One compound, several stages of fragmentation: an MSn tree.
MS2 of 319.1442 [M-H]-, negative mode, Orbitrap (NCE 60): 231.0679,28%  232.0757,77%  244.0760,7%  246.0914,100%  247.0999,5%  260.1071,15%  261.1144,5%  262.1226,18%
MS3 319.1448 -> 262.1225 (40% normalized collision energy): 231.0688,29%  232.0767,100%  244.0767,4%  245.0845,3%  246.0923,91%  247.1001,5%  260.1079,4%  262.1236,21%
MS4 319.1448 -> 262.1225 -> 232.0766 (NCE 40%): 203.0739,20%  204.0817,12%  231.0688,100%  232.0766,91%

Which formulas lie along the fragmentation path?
C20H19N2O2- -(C2H3NO)-> C18H16NO- -(C2H6)-> C16H10NO-
Which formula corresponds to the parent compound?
C20H20N2O2
Structure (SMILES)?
c1(OC)cccc(-c2[nH]c3ccccc3c2C2CCC(=O)N2C)c1
